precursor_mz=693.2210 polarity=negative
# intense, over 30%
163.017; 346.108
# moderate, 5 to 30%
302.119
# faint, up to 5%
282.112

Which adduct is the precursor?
[2M-H]-
Monoisotopic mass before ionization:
347.1145
State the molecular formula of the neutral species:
C16H17F4NO3
What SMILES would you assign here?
O=C(O)CC1CCCN(C(=O)c2ccc(F)cc2C(F)(F)F)CC1
Instrument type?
Bruker timsTOF Pro 2
Energy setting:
60 eV
Collision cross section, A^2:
241.4
